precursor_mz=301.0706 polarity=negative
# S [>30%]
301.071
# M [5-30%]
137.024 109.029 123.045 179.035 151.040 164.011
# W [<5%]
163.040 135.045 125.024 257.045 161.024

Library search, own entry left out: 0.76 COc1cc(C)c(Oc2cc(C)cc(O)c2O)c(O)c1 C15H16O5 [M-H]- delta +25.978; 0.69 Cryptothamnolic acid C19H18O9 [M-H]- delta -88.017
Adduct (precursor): [M-H]-
Molecule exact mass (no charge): 302.0790
Candidate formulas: C11H14F4O5 (+0.5 ppm), C9H11FN6O5 (+1.3 ppm), C16H14O6 (-3.8 ppm); 29 CHNOPSFCl formulas within 5 ppm
What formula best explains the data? C16H14O6
What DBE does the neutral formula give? 10
Into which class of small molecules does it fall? 1-benzopyrans
Deduced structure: Oc1cc2c(cc1O)C1c3ccc(O)c(O)c3OCC1(O)C2
Library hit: Hematoxylin
Genus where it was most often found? Haematoxylum
Instrument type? Orbitrap ID-X
Collision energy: stepped or merged NCE 20/45/60
